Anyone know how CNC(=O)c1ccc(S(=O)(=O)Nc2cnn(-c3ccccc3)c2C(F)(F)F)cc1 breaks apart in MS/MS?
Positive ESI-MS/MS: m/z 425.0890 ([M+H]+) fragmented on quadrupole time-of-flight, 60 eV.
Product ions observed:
# Ion m/z	Height	Ion
76.0300	10
77.0384	18	C6H5+
103.0179	41	C7H3O+
104.0257	56
105.0334	19	C7H5O+
135.0680	43
150.0357	13
160.0433	45
172.0367	28
186.0464	36	C10H5FN3+
206.0529	100	C10H6F2N3+
226.0590	20	C10H7F3N3+
